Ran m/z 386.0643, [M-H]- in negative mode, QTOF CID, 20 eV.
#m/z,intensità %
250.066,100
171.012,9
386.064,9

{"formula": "C18H17N3O3S2", "rdbe": "12", "smiles": "Cn1cc(NC(=O)c2ccccc2Sc2ccc(S(C)(=O)=O)cc2)cn1"}
